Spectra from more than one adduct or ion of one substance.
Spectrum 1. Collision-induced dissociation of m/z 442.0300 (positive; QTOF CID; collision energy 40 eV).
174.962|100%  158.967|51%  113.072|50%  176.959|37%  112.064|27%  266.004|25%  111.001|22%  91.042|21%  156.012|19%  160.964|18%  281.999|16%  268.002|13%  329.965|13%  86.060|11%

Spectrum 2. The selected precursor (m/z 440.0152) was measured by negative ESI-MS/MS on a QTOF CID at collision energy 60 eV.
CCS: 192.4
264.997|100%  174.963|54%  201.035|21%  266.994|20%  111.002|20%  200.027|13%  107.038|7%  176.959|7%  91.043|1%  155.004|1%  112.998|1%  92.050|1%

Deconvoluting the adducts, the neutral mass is 441.0227 from 442.0300 as [M+H]+; 441.0225 from 440.0152 as [M-H]-.
1. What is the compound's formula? C17H16ClN3O5S2
2. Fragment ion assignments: from the [M-H]- precursor, 174.963 C6H4ClO2S-
3. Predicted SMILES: Cc1noc(NS(=O)(=O)c2ccc(NS(=O)(=O)c3ccc(Cl)cc3)cc2)c1C
